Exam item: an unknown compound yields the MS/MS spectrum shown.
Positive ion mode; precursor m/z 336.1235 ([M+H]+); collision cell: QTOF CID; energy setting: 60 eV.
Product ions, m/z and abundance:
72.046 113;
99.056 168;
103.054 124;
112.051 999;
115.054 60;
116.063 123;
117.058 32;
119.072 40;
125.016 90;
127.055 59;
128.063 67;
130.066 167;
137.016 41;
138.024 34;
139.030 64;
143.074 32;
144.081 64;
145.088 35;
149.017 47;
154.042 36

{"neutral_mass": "335.1149", "formula": "C15H18ClN5O2", "smiles": "Cn1cnn(CC(=O)N2CCNCC2c2cccc(Cl)c2)c1=O"}
